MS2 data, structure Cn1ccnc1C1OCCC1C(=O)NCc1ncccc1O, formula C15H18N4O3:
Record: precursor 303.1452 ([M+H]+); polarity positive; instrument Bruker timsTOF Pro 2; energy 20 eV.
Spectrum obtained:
30-100%: [153.103 [C8H13N2O+] / 179.082 [C9H11N2O2+] / 303.146 [C15H19N4O3+]]
5-30%: [285.135 [C15H17N4O2+]]
0-5%: [151.051 [C7H7N2O2+] / 221.093 [C11H13N2O3+]]
